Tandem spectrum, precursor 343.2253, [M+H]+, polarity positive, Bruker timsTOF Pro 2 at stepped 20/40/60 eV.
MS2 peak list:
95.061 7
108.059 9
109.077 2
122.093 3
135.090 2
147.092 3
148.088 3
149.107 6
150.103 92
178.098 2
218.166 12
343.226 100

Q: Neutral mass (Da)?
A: 342.2168
Q: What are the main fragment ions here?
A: 218.166 C13H20N3+, 150.103 C8H12N3+, 149.107 C9H13N2+, 108.059 C7H8O+, 95.061 C5H7N2+
Q: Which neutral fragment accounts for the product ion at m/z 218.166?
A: C5H7N3O
Q: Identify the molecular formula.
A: C18H26N6O
Q: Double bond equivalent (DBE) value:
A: 9
Q: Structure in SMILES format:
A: C1CCC(c2cc(C)[nH]n2)CN1C1CCCN(c2cnn(C)c2)C1=O
Q: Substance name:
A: 3-(5-methyl-1H-pyrazol-3-yl)-1'-(1-methyl-1H-pyrazol-4-yl)-[1,3'-bipiperidin]-2'-one
